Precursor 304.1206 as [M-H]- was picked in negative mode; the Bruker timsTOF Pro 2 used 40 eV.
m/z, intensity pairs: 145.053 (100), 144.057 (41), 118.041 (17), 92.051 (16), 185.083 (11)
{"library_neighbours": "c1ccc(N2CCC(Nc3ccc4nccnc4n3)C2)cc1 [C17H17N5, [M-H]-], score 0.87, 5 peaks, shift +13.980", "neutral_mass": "305.1277", "formula": "C17H15N5O", "fragments": "185.083 C10H9N4-, 145.053 C7H5N4-, 144.057 C8H6N3-, 92.051 C6H6N-", "smiles": "O=C1CC(Nc2ccc3nccnc3n2)CN1c1ccccc1"}
